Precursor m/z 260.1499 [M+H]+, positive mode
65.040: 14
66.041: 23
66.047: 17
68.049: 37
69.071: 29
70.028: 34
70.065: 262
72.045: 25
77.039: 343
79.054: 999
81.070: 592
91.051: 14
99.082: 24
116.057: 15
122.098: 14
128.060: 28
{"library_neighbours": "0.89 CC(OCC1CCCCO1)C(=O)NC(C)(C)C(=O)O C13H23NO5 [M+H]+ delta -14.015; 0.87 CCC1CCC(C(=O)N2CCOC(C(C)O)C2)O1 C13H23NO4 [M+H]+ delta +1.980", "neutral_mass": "259.1420", "candidate_formulas": "C8H17F4N5 (+2.4 ppm), C12H21NO5 (+2.5 ppm), C13H17N5O (-2.6 ppm), C13H22FNOS (+7.8 ppm); 8 CHNOPSFCl formulas within 10 ppm", "formula": "C12H21NO5", "fragments": "81.070 C6H9+; 79.054 C6H7+; 77.039 C6H5+; 70.065 C4H8N+; 70.028 C3H4NO+; 68.049 C4H6N+", "smiles": "C1CCC(COC(C)C(=O)NC(C)C(=O)O)OC1", "name": "(2S)-2-{2-[(oxan-2-yl)methoxy]propanamido}propanoic acid", "instrument": "Bruker timsTOF Pro 2", "collision_energy": "60 eV", "ccs": "160.3"}
